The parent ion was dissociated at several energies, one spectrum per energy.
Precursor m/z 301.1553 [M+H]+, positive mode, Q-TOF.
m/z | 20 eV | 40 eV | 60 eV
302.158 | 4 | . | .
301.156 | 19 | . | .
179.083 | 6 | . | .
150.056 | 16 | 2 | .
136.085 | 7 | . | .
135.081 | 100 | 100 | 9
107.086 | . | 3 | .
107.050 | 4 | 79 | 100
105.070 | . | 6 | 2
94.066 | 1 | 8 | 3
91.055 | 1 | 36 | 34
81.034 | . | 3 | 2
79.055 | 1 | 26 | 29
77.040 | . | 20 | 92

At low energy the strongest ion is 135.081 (C9H11O+), but at high energy 107.050 (C7H7O+) outgrows it.
1. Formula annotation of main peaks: 150.056 C8H8NO2+, 135.081 C9H11O+, 107.050 C7H7O+, 91.055 C7H7+, 79.055 C6H7+, 77.040 C6H5+
2. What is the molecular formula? C17H20N2O3
3. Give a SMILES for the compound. CCOc1cccc(CNC(=O)C2(c3cc(C)no3)CC2)c1
